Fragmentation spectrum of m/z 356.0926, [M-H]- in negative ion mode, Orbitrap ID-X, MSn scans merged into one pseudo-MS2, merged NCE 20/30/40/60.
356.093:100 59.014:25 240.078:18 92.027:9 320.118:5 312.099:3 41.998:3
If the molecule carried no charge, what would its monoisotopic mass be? 357.1011. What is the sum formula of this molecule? C16H21Cl2N3O2. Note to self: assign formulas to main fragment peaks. 320.118 C16H19ClN3O2-, 240.078 C13H10N3O2-, 92.027 C3H7ClN-, 59.014 C2H3O2-. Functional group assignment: carboxylic acid; aniline nitrogen; benzene ring; imidazole. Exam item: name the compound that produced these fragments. Bendamustine. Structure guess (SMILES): c1cc2c(cc1N(CCCl)CCCl)nc(CCCC(=O)O)n2C.
